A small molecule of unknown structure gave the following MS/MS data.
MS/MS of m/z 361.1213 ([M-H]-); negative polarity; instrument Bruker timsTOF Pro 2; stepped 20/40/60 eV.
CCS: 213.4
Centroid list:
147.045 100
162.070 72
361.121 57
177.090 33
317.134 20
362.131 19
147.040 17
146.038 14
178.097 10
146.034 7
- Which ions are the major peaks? 317.134 C17H21N2O2S-; 162.070 C10H10O2-; 147.045 C9H7O2-; 146.038 C9H6O2-
- Which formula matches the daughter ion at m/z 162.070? C10H10O2-
- Deduce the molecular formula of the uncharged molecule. C18H22N2O4S
- Number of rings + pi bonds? 9
- Annotation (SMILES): COc1cc2c(cc1OC)C(CC(=O)O)N(Cc1cnc(C)s1)CC2
- Title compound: 2-{6,7-dimethoxy-2-[(2-methyl-1,3-thiazol-5-yl)methyl]-1,2,3,4-tetrahydroisoquinolin-1-yl}acetic acid
